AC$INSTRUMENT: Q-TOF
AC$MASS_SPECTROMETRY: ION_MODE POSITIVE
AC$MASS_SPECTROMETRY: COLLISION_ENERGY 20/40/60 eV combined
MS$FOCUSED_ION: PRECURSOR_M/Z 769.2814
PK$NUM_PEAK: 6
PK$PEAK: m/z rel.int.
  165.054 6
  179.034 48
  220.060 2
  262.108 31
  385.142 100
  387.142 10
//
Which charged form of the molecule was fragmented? [2M+H]+. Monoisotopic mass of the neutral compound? 384.1355. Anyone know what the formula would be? C17H24N2O6S. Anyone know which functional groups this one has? carboxylic acid, amide, sulfonamide, benzene ring, piperidine. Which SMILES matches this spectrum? CCS(=O)(=O)N(C)C1CCN(C(=O)c2cccc(OCC(=O)O)c2)CC1.
